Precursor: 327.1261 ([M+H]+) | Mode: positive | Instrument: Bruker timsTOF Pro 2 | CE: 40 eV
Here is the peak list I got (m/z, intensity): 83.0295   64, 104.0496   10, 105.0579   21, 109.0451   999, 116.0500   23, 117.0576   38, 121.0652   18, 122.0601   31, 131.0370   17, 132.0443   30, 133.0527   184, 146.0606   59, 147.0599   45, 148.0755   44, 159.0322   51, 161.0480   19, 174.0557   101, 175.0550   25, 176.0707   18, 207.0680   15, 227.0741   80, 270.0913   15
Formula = C17H15FN4O2
Smiles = n1(-c2ccc(OC)cc2)cc(C(=O)NCc2ccccc2F)nn1
